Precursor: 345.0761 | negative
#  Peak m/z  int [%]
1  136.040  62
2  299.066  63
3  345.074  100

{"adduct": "[M+Cl]-", "formula": "C16H14N4O3", "precursor_ion": "C16H14ClN4O3-", "fragments": "136.040 C7H6NO2-", "groups": "urea; benzene ring; pyridine; pyrazole", "smiles": "O=C(NCc1cnn2ccccc12)Nc1ccc2c(c1)OCO2", "instrument": "Orbitrap ID-X", "collision_energy": "NCE 15/20/60 merged"}
